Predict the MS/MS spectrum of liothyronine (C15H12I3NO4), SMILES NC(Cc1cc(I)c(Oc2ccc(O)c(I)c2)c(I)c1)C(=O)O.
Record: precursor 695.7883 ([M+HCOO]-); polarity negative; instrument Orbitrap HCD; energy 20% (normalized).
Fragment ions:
30-100%: 126.9043 [I-]
5-30%: 72.0085 [C2H2NO2-], 649.7838 [C15H11I3NO4-]
